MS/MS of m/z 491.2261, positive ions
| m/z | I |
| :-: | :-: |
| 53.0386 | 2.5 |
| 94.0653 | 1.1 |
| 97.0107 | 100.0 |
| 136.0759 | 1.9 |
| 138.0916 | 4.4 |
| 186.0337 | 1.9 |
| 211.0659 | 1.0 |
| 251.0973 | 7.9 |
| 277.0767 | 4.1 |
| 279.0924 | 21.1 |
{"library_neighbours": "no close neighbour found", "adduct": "[M+H]+", "formula": "C23H34N6O2S2", "smiles": "s1cccc1CN(CCCC)CCNC(=O)C1CCCN(c2nnc(N3CCCC3=O)s2)C1", "instrument": "Orbitrap ID-X", "collision_energy": "NCE 60"}
